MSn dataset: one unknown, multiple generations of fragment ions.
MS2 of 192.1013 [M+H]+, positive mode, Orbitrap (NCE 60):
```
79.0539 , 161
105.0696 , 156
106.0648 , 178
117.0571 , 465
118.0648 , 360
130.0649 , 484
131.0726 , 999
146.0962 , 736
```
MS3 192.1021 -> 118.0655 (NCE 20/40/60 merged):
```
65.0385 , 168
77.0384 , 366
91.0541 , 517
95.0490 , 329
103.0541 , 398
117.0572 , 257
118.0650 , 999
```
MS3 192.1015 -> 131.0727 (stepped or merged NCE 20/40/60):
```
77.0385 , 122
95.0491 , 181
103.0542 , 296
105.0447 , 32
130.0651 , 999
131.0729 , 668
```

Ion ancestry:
C11H14NO2+ -(C3H6O2)-> C8H8N+
C11H14NO2+ -(C2H5O2)-> C9H9N+
FORMULA: C11H13NO2
SMILES: CC1CC(C(=O)O)c2ccccc2N1
NAME: 2-methyl-1,2,3,4-tetrahydroquinoline-4-carboxylic acid
